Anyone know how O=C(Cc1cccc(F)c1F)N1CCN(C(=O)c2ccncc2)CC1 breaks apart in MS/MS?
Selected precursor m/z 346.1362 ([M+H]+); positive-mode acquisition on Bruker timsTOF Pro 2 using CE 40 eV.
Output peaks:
# m/z	INTENSITY	Annotation
79.0424	147
80.0502	415
106.0293	251	C6H4NO+
107.0369	104	C6H5NO+
121.0768	298
123.0558	95	C6H7N2O+
124.0399	197	C6H6NO2+
127.0359	336	C7H5F2+
149.0715	697
192.1140	327
224.0886	257	C12H12F2NO+
346.1372	999	C18H18F2N3O2+
